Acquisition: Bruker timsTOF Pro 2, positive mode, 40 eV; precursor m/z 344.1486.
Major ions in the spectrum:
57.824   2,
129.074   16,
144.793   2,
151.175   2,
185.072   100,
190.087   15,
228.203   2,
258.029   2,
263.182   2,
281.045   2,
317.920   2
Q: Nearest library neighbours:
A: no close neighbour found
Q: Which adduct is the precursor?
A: [M+Na]+
Q: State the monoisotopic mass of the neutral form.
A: 321.1590
Q: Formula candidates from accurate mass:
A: C10H21ClFN9 (+0.4 ppm), C18H19N5O (+1.3 ppm), C17H24ClN3O (-4.4 ppm), C13H25FN3O3P (-7.4 ppm); 27 CHNOPSFCl formulas within 10 ppm
Q: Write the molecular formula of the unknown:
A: C18H19N5O
Q: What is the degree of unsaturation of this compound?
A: 12
Q: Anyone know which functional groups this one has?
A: amide, benzene ring, pyrazole
Q: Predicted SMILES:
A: Cc1nn(-c2ccccc2)cc1C(=O)N(C)CCc1cnccn1
Q: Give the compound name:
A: N,3-dimethyl-1-phenyl-N-[2-(pyrazin-2-yl)ethyl]-1H-pyrazole-4-carboxamide
